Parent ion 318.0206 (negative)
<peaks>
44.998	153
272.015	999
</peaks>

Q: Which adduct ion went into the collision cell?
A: [M+HCOO]-
Q: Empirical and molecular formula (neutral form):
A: C11H12ClNO3S
Q: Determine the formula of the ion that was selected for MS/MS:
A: C12H13ClNO5S-
Q: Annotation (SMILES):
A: CS(=O)(=O)c1cc(C(=O)NC2CC2)ccc1Cl
Q: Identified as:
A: 4-chloro-N-cyclopropyl-3-methanesulfonylbenzamide
Q: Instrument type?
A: Orbitrap ID-X
Q: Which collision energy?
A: 15% (normalized)
